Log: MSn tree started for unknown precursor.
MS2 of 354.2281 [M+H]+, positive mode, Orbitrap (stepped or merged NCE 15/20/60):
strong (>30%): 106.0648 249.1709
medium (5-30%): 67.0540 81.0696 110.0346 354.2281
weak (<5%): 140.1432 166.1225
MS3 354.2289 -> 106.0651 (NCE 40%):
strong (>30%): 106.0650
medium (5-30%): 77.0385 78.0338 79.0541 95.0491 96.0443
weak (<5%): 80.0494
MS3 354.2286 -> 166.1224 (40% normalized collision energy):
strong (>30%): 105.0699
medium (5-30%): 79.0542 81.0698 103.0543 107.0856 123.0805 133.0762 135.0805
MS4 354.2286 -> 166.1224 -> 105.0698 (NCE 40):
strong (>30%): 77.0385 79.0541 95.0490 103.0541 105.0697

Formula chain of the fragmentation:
C20H28N5O+ -(C13H20N4O)-> C7H8N+
C20H28N5O+ -(C10H12N4)-> C10H16NO+ -(C2H7NO)-> C8H9+
formula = C20H27N5O
smiles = CC1CCN(C(=O)Nc2ccn(CCc3ccncc3)n2)CC12CCC2
